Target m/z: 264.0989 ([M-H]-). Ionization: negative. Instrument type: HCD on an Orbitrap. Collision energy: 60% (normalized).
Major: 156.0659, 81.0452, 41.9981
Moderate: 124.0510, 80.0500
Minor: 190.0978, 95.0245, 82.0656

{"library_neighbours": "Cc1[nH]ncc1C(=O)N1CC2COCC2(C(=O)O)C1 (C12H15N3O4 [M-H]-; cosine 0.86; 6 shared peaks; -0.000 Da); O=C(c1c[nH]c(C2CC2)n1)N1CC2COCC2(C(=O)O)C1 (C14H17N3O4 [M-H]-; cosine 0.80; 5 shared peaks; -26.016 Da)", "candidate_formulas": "C12H15N3O4 (-0.3 ppm), C10H17F2N3OS (+0.5 ppm), C12H21ClFNS (-2.1 ppm), C7H16ClN7O2 (+2.9 ppm), C9H16FN3O5 (-4.6 ppm); 7 CHNOPSFCl formulas within 5 ppm", "formula": "C12H15N3O4", "precursor_ion": "C12H14N3O4-", "fragments": "156.0659 C7H10NO3-, 81.0452 C4H5N2-, 41.9981 CNO-", "smiles": "Cc1nc(C(=O)N2CC3COCC3(C(=O)O)C2)c[nH]1"}
